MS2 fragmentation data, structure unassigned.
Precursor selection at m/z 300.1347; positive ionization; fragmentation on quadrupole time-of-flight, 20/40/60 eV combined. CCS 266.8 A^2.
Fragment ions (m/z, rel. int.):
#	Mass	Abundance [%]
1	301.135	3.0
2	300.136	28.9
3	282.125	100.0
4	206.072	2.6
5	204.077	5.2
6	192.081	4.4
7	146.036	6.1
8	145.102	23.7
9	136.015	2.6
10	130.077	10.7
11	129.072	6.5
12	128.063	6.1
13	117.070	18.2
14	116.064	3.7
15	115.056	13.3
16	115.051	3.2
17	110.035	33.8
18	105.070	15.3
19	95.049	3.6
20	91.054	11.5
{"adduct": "[M+H]+", "neutral_losses": "H2O (water) to 282.125", "formula": "C16H17N3O3", "groups": "carboxylic acid; amide; benzene ring; pyrazole", "smiles": "CC1(c2ccccc2)CC(C(=O)Nc2cc(C(=O)O)[nH]n2)C1"}
